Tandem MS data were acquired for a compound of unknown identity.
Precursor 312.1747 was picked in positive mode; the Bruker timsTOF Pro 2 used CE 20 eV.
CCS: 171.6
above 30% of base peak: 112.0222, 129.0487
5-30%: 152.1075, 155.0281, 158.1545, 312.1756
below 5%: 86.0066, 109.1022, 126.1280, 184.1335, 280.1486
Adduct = [M+H]+
Formula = C15H25N3O2S
Smiles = COCCC1(CNC(=O)NC(C)c2nccs2)CCCC1
